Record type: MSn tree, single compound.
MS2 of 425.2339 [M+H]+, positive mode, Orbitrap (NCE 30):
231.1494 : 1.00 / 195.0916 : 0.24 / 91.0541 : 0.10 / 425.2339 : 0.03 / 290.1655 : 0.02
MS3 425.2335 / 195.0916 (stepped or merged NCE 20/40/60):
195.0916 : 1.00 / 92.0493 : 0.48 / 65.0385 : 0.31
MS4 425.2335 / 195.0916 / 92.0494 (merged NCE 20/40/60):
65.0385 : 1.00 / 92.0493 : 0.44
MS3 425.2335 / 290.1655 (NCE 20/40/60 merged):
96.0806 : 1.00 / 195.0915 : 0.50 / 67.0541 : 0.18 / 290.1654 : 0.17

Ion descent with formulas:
C27H29N4O+, minus C14H18N2O gives C13H11N2+
C27H29N4O+, minus C8H9NO gives C19H20N3+
formula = C27H28N4O
smiles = C1CNCCC1C(C(=O)NCc1ccccc1)n1c(-c2ccccc2)nc2ccccc21
